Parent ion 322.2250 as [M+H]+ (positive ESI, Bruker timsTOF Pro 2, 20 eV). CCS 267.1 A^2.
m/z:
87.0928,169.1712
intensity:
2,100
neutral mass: 321.2165
formula: C16H27N5O2
fragments: 169.1712 C10H21N2+
rdbe: 6
groups: methoxy; tertiary amine; urea; piperazine; pyrazole
smiles: COc1nn(C)cc1NC(=O)N1CCN(C2CCCCC2)CC1
